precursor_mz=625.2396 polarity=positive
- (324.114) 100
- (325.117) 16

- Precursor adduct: [2M+Na]+
- If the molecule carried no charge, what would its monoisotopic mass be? 301.1249
- Candidate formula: C16H19N3OS
- Instrument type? Bruker timsTOF Pro 2
- Collision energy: 20 eV
- Collision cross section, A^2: 243.0
